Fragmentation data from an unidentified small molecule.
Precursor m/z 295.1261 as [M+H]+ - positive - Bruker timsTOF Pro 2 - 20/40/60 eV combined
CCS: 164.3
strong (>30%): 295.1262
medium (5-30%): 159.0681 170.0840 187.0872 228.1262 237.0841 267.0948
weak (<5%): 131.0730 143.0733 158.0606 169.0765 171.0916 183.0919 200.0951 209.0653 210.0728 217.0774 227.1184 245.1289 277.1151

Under [M+H]+, neutral M equals 295.1261 - 1.0073 = 294.1188 Da.
Formula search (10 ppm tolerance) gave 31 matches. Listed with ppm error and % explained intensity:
C15H16F2N2O2 +2.9 ppm, 100%
C10H17ClF2N6 +5.8 ppm, 96%
C18H15FN2O +6.7 ppm, 96%
C8H13F3N8O +8.1 ppm, 95%
m/z 277.1151 unexplained by C10H17ClF2N6; explained by C15H16F2N2O2 as C15H15F2N2O+.
The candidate C15H16F2N2O2 wins on explained fragment intensity; error +2.9 ppm, RDBE 8.
MS2 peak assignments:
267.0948 C13H13F2N2O2+, loss of ethylene (C2H4)
245.1289 C14H17N2O2+, loss of CF2
237.0841 C12H11F2N2O+, loss of C3H6O
228.1262 C14H16N2O+, loss of CHF2O
183.0919 C12H11N2+, loss of C3H6F2O2
170.0840 C11H10N2+, loss of C4H7F2O2
159.0681 C10H9NO+, loss of C5H8F2NO
Fragmentation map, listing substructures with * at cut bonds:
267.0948 *C(O)CN(*)c1cc(C)nc2ccc(OC(F)F)cc12
245.1289 *Oc1ccc2nc(C)cc(N3CCC(O)C3)c2c1
228.1262 *c1ccc2nc(C)cc(N3CCC(O)C3)c2c1
159.0681 *Oc1ccc2nc(C)cc(*)c2c1
Record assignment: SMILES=Cc1cc(N2CCC(O)C2)c2cc(OC(F)F)ccc2n1; formula=C15H16F2N2O2
